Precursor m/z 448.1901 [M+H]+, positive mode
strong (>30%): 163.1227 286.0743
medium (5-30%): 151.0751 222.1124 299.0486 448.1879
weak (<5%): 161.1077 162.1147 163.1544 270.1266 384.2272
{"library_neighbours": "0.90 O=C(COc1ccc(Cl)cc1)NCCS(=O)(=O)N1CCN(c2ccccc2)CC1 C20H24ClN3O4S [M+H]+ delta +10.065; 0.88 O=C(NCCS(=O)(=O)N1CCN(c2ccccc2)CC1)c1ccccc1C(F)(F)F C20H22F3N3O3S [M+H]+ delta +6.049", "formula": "C22H29N3O5S", "fragments": "286.0743 C12H16NO5S+, 270.1266 C12H20N3O2S+, 222.1124 C12H16NO3+, 163.1227 C10H15N2+, 151.0751 C9H11O2+", "groups": "amide; methoxy; aniline nitrogen; sulfonamide; benzene ring; piperazine", "smiles": "COc1ccc(CC(=O)NCCS(=O)(=O)N2CCN(c3ccccc3)CC2)cc1OC", "instrument": "Orbitrap ID-X", "collision_energy": "NCE 20"}
